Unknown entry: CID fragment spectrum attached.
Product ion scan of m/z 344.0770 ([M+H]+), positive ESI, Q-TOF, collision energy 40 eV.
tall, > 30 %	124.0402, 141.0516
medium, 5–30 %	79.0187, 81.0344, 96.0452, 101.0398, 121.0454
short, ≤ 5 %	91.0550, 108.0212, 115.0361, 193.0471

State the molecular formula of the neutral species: C15H15F2NO4S
Q: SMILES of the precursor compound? CC(NC(=O)c1ccc(CS(C)(=O)=O)o1)c1ccc(F)c(F)c1
